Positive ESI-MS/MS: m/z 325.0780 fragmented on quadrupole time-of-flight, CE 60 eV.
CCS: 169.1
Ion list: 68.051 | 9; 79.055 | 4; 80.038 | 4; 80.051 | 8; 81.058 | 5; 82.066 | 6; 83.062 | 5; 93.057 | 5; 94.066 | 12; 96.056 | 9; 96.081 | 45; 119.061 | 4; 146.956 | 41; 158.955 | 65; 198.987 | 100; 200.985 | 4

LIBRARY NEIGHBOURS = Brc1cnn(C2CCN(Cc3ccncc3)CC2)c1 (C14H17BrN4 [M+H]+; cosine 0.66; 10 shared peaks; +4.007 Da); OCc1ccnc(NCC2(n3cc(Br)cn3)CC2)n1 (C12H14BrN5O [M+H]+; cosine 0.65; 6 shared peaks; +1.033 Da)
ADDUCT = [M+H]+
NEUTRAL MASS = 324.0698
FORMULA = C12H17BrN6
PRECURSOR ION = C12H18BrN6+
SMILES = Cn1nncc1CN1CCC(n2cc(Br)cn2)CC1
